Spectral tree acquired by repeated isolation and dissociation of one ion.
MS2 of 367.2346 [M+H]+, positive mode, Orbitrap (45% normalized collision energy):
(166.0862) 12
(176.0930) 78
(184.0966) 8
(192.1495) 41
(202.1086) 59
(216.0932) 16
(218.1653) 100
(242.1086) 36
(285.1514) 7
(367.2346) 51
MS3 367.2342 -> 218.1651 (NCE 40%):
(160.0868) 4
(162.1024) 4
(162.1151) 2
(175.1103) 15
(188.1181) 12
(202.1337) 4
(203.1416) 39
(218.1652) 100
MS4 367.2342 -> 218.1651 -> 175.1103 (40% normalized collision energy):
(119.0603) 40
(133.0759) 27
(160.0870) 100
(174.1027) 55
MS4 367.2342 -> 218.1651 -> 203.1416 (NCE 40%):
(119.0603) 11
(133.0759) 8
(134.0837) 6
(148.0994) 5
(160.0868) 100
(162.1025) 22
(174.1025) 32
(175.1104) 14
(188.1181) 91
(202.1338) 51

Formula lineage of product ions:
C19H27N8+ -(C6H7N5)-> C13H20N3+ -(C3H7)-> C10H13N3+
C19H27N8+ -(C6H7N5)-> C13H20N3+ -(CH3)-> C12H17N3+
1. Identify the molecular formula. C19H26N8
2. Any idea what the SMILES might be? Cc1nc(N2CCN(c3ncnc4ncn(C)c34)CC2)cc(C(C)(C)C)n1
